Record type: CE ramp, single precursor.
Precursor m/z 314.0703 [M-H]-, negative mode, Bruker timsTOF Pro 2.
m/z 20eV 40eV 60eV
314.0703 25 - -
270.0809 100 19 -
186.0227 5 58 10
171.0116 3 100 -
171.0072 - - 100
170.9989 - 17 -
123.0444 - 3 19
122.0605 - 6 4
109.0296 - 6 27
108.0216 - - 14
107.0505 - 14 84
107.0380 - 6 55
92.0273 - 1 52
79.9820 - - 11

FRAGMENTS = 270.0809 C12H16NO4S-, 186.0227 C7H8NO3S-, 171.0116 C7H7O3S-, 109.0296 C6H5O2-, 108.0216 C6H4O2-, 107.0505 C7H7O-, 107.0380 C6H5NO-, 92.0273 C6H4O-
FORMULA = C13H17NO6S
SMILES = COc1cccc(S(=O)(=O)N2CCC(OC)(C(=O)O)C2)c1
